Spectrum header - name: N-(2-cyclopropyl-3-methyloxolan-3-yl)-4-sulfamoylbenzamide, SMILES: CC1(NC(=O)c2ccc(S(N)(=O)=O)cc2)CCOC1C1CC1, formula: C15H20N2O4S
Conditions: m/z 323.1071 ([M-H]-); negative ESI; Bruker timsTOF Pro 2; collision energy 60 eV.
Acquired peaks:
155.005 97
135.056 25
118.066 121
117.046 204
93.034 47
92.051 999
79.982 32
78.973 28
77.965 46
